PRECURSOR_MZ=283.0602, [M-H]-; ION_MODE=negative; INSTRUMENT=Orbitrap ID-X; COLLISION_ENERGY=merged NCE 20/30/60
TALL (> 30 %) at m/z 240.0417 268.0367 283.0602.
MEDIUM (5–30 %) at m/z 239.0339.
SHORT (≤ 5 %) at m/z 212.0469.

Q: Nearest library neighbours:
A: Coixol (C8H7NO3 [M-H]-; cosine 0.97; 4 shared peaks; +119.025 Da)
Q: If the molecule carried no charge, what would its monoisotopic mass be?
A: 284.0685
Q: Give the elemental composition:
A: C16H12O5
Q: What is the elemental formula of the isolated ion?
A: C16H11O5-
Q: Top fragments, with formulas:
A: 268.0367 C15H8O5-; 240.0417 C14H8O4-; 239.0339 C14H7O4-
Q: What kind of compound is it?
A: Benzenoids > Anthracenes
Q: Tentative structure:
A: COc1c(O)c(C)cc2c1C(=O)c1c(O)cccc1C2=O
Q: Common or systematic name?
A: Obtusifolin
Q: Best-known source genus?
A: Senna
